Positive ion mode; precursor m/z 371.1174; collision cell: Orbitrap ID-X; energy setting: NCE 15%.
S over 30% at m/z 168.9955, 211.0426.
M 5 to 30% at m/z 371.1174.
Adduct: [M+H]+
Candidate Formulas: C18H18N4O3S (+0.4 ppm), C13H13F3N8O2 (-3.3 ppm), C13H24ClF4O3P (+3.7 ppm), C11H21F3O10 (+3.9 ppm), C11H15FN10O2S (+4.6 ppm); 61 CHNOPSFCl formulas within 5 ppm
Formula: C18H18N4O3S
Precursor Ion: C18H19N4O3S+
Fragments: 211.0426 C10H11O3S+; 168.9955 C7H5O3S+
Groups: amide; sulfone; benzene ring
Smiles: CC(C)S(=O)(=O)c1ccccc1C(=O)Nc1cccc(-c2ncn[nH]2)c1
